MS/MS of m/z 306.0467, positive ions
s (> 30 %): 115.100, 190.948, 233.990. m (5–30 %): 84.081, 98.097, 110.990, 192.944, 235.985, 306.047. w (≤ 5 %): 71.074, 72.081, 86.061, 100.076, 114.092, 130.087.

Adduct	[M+H]+
Candidate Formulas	C11H15NO5S2 (+0.8 ppm), C8H13F2NO7S (+4.4 ppm), C8H12Cl2F3N5 (-9.1 ppm); 63 CHNOPSFCl formulas within 10 ppm
Formula	C11H15NO5S2
Smiles	CC1OCCN(S(=O)(=O)c2ccc(C(=O)O)s2)C1C
Instrument	Bruker timsTOF Pro 2
Collision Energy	20 eV
Ccs	161.1
